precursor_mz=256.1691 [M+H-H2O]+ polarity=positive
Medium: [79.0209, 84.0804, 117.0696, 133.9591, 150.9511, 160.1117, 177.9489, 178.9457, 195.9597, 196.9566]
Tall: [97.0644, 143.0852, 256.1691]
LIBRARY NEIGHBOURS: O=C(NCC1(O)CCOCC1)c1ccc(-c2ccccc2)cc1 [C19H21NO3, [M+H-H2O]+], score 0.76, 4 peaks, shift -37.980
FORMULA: C17H23NO2
FRAGMENTS: 160.1117 C11H14N+, 143.0852 C11H11+, 97.0644 C6H9O+
RDBE: 7
SMILES: CC1(C)CC1C(=O)NCC1CCC(c2ccccc2)O1
INSTRUMENT: Orbitrap ID-X
COLLISION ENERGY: NCE 20
